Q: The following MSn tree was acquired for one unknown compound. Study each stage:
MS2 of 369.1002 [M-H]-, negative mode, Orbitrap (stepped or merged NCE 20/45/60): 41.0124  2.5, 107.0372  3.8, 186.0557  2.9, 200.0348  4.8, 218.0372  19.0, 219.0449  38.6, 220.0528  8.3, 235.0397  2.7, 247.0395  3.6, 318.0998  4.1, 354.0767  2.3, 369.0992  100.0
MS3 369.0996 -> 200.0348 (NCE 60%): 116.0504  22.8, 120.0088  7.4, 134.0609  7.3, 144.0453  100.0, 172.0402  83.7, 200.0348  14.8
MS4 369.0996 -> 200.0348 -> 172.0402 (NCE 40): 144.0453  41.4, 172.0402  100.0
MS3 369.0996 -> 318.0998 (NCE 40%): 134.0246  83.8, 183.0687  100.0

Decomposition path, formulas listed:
C20H18ClN2O3- -(CH4Cl)-> C19H14N2O3-
Q: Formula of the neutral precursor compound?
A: C20H19ClN2O3
Q: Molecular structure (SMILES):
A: COc1ccc(NC(=O)c2ccc(NC3=C(C)C(=O)CC3)c(Cl)c2)cc1
